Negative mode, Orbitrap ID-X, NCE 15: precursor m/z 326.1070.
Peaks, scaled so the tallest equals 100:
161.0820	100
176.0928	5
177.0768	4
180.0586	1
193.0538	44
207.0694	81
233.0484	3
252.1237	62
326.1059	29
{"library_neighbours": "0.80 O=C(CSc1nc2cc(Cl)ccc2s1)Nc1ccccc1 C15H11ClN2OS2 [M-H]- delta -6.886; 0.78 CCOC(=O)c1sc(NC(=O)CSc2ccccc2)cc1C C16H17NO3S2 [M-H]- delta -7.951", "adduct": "[M-H]-", "candidate_formulas": "C16H17N5OS (-3.4 ppm), C12H19F2NO7 (+4.0 ppm), C16H22FNOS2 (+4.9 ppm); 24 CHNOPSFCl formulas within 5 ppm", "formula": "C16H17N5OS", "smiles": "CC(C)c1nnc2ccc(SCC(=O)Nc3ccccc3)nn12"}
